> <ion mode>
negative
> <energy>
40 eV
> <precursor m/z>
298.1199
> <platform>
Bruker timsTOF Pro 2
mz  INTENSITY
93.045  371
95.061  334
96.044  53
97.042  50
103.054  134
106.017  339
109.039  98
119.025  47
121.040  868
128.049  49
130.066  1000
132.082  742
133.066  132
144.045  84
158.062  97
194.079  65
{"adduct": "[M-H]-", "candidate_formulas": "C16H17N3O3 (+0.6 ppm), C13H18FN3O4 (-3.2 ppm), C14H14FN7 (-7.7 ppm); 32 CHNOPSFCl formulas within 10 ppm", "formula": "C16H17N3O3", "smiles": "n1cc(CC(=O)N2CCc3c(cccc3C(=O)O)C2)cn1C"}
